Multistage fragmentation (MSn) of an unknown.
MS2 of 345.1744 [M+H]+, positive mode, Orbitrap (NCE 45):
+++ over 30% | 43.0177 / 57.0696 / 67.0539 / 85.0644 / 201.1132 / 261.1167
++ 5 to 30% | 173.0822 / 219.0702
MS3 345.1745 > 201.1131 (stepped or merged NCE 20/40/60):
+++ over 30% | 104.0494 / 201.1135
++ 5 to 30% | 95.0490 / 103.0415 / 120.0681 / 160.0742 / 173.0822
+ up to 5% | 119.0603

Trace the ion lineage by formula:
C18H25N4OS+ -(C7H12OS)-> C11H13N4+
{"formula": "C18H24N4OS", "smiles": "c1cccc(-c2nnc(N3CCSC(C)C3)n2CC2CCCO2)c1"}
